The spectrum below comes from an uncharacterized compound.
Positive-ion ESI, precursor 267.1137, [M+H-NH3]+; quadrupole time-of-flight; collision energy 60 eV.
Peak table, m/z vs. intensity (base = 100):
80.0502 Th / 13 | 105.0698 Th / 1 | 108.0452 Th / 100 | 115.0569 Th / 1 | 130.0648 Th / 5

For [M+H-NH3]+ the neutral molecule weighs 267.1137 + 16.0193 = 283.1330.
formula_candidates=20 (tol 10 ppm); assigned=C16H17N3O2; error=+3.2 ppm; rdbe=10
What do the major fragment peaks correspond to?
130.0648 C9H8N+, loss of C7H7NO2
108.0452 C6H6NO+, loss of C10H9NO
80.0502 C5H6N+, loss of C11H9NO2
Possible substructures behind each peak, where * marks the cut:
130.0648 *C1Cc2ccccc2CN1*
108.0452 *C(=O)c1cc[nH]c1C
80.0502 *c1cc[nH]c1C
Result: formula C16H17N3O2, SMILES Cc1[nH]ccc1C(=O)N1Cc2ccccc2CC1C(N)=O
